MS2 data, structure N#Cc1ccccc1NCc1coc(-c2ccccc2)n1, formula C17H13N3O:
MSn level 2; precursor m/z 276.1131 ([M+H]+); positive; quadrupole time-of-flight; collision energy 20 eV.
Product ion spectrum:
# BIG PEAKS, over 30%
158.061 [C10H8NO+], 130.066 [C9H8N+], 103.055
Ion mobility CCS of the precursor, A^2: 160.6
